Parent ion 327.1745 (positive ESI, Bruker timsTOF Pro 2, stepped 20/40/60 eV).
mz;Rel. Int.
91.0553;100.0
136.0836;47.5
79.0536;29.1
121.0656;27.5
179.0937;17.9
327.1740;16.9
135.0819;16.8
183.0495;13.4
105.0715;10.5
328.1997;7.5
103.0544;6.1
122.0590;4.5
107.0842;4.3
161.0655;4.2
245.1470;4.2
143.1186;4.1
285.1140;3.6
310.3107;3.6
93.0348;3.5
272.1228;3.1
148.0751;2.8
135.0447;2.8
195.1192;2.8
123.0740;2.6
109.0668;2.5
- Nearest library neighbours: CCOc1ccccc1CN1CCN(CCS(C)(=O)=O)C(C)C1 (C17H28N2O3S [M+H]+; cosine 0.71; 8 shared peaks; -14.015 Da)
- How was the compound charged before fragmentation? [M+H]+
- Monoisotopic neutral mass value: 326.1664
- Formula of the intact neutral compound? C16H26N2O3S
- What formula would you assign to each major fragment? 135.0819 C9H11O+; 121.0656 C8H9O+; 105.0715 C8H9+; 91.0553 C7H7+; 79.0536 C6H7+
- Fingerprint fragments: 91.0553 = benzyl/tropylium
- Functional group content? sulfonamide; benzene ring
- Molecular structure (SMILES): CCOc1ccccc1CN(C)S(=O)(=O)N(C)C(C)C1CC1
